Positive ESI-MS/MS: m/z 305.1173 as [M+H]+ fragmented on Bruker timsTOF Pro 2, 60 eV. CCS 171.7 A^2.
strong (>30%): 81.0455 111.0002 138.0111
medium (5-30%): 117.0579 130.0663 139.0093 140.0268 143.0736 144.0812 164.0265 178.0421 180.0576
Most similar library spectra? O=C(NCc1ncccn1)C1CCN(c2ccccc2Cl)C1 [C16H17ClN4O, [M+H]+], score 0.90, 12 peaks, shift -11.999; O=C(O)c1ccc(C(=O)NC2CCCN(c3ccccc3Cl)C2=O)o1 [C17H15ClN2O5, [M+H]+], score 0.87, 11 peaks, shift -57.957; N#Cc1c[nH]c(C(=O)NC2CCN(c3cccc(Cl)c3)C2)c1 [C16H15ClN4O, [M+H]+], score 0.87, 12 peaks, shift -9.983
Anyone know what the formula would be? C15H17ClN4O
DBE: 9
Identify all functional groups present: amide, aniline nitrogen, benzene ring, pyrrolidine, imidazole, aryl chloride
Give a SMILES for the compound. O=C(NCc1c[nH]cn1)C1CCN(c2ccccc2Cl)C1
